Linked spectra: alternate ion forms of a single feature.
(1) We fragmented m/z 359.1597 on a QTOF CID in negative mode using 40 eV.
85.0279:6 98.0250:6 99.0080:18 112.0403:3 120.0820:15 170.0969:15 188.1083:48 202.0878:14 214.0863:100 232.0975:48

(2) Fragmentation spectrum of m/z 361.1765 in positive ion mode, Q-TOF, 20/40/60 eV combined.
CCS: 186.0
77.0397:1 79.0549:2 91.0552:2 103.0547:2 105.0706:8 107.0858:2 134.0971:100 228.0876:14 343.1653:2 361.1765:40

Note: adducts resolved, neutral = 360.1670 from 359.1597 as [M-H]-; 360.1692 from 361.1765 as [M+H]+.
Q: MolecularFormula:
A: C19H24N2O5
Q: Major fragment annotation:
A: from the [M+H]+ precursor, 228.0876 C10H14NO5+; 134.0971 C9H12N+; 105.0706 C8H9+
Q: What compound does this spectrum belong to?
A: 2-{4-[1-(2,3-dimethylphenyl)-5-oxopyrrolidine-3-carbonyl]morpholin-2-yl}acetic acid
Q: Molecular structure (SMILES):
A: c1(N2CC(C(=O)N3CCOC(CC(=O)O)C3)CC2=O)cccc(C)c1C
